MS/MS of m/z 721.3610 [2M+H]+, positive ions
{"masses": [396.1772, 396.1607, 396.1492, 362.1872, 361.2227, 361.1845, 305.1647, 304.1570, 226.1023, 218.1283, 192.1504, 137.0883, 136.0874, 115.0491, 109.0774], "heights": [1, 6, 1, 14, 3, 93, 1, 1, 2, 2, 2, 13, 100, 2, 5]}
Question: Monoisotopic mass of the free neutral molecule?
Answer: 360.1762
Question: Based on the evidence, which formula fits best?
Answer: C19H22F2N4O
Question: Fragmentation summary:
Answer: 136.0874 C7H10N3+
Question: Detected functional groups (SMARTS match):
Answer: amide, secondary amine, benzene ring, piperidine, pyrazole, aryl fluoride
Question: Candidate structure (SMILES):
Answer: Cn1ncc2c1CCNC2C(=O)N1CCC(c2ccc(F)cc2F)CC1
Question: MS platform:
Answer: Bruker timsTOF Pro 2
Question: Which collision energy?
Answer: stepped 20/40/60 eV
Question: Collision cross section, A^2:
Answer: 266.5
